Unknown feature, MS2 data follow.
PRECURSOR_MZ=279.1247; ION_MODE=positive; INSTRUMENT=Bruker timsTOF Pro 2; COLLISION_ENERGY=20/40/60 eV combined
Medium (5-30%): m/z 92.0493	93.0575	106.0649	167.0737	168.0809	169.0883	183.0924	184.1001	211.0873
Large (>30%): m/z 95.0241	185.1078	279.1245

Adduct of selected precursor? [M+H]+. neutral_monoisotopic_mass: 278.1168. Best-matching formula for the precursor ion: C16H15N4O+. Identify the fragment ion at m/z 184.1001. C12H12N2+. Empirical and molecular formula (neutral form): C16H14N4O. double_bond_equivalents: 12. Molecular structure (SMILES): O=C(Nc1ccc(Cc2ccncc2)cc1)c1cc[nH]n1. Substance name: N-{4-[(pyridin-4-yl)methyl]phenyl}-1H-pyrazole-3-carboxamide.
